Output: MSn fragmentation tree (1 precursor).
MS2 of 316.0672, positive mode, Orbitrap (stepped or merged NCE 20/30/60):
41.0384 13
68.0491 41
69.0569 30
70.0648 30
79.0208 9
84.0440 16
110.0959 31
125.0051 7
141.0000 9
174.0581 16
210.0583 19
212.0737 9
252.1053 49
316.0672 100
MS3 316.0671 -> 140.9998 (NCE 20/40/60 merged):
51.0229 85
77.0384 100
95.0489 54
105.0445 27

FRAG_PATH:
C13H18NO4S2+ -(C7H13NO2S)-> C6H5O2S+
What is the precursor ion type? [M+H]+. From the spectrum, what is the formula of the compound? C13H17NO4S2. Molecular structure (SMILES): O=S(=O)(c1ccccc1)C1CCN(S(=O)(=O)C2CC2)C1.
